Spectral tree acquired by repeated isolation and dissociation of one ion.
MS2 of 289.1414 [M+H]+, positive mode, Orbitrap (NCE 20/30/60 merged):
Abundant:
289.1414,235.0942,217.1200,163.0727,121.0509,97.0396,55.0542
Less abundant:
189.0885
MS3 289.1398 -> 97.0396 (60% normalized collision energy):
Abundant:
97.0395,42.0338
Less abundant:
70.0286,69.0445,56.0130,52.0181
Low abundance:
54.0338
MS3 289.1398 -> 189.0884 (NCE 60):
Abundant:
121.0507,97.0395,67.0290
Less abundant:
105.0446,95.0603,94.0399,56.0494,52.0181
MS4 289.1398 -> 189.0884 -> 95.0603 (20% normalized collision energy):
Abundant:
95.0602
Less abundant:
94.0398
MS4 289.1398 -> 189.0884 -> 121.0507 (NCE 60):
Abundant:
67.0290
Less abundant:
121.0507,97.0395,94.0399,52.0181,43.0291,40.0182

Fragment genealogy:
C13H17N6O2+ -(C5H8O2)-> C8H9N6+ -(C3H4N2)-> C5H5N4+
{"formula": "C13H16N6O2", "smiles": "CC(OCC1CC1)C(=O)Nc1ncnn1-c1ncccn1"}
